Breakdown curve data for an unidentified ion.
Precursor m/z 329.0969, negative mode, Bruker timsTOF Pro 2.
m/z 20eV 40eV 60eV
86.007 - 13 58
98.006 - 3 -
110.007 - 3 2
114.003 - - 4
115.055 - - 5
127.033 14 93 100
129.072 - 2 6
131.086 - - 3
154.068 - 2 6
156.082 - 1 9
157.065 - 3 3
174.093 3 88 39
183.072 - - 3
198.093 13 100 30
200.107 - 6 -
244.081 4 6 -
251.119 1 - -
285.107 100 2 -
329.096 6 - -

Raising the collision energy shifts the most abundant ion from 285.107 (C16H17N2OS-) to 127.033 (C5H7N2S-).
ADDUCT	[M-H]-
FRAGMENTS	285.107 C16H17N2OS-; 174.093 C11H12NO-; 127.033 C5H7N2S-; 86.007 C3H4NS-
FORMULA	C17H18N2O3S
SMILES	c1(CCNC(=O)C2CCc3ccccc3C2)nc(C(=O)O)cs1
